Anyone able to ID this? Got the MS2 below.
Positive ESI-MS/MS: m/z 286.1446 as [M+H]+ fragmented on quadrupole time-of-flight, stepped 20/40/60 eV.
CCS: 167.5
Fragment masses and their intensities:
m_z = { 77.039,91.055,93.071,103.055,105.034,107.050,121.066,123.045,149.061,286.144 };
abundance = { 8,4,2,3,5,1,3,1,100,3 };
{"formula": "C17H19NO3", "groups": "alcohol; secondary amine; benzene ring", "smiles": "OCc1cccc(CNCc2cccc3c2OCCO3)c1"}
